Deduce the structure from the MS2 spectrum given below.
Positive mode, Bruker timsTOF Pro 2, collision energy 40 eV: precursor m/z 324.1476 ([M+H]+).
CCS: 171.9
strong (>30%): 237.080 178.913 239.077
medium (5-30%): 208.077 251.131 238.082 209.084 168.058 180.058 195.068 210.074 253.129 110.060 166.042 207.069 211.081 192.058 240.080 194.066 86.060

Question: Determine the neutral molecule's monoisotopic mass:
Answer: 323.1401
Question: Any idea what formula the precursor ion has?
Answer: C16H23ClN3O2+
Question: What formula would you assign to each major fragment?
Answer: 251.131 C14H20ClN2+, 237.080 C12H14ClN2O+, 209.084 C11H14ClN2+
Question: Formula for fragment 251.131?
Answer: C14H20ClN2+
Question: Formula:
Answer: C16H22ClN3O2
Question: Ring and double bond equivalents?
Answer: 7
Question: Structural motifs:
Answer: amide; aniline nitrogen; benzene ring; piperazine; aryl chloride
Question: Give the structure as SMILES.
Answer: c1(C)c(Cl)cccc1N1CCN(C(=O)C(C)(C)C(N)=O)CC1
